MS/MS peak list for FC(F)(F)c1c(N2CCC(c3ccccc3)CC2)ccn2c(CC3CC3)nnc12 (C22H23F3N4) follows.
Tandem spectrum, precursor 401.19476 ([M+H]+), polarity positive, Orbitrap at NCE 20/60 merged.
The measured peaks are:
> (401.19504,896) [C22H24F3N4+]
> (277.12708,254) [C14H15F2N4+]
> (257.12044,999) [C14H14FN4+]
> (249.09537,483) [C12H11F2N4+]
> (229.08917,45) [C12H10FN4+]
> (227.12987,48) [C13H15N4+]
> (226.12209,32) [C13H14N4+]
> (225.11427,81) [C13H13N4+]
> (216.08132,47)
> (208.05600,45)
> (176.06214,51)
> (173.09520,34) [C10H11N3+]
> (168.03705,57) [C7H4F2N3+]
> (149.05107,34)
> (117.06982,70) [C9H9+]
> (91.05414,48) [C7H7+]
